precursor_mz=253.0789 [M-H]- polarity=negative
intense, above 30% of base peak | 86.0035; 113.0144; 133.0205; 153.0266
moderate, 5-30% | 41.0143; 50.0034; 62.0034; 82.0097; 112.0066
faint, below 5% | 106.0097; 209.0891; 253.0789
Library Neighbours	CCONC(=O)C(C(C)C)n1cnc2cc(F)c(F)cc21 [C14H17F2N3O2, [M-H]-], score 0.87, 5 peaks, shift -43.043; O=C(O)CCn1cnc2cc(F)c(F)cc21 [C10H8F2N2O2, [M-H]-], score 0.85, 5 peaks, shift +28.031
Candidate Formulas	C17H15Cl (-0.2 ppm), C7H13ClF2N6 (+1.4 ppm), C12H12F2N2O2 (-2.0 ppm), C8H19N2O3PS (+3.1 ppm), C13H16FO2P (-4.0 ppm); 9 CHNOPSFCl formulas within 5 ppm
Formula	C12H12F2N2O2
Rdbe	7
Smiles	C(C)(C)C(C(=O)O)n1cnc2cc(F)c(F)cc21
Instrument	Orbitrap ID-X, MSn scans merged into one pseudo-MS2
Collision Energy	NCE 20/30/40/60 merged
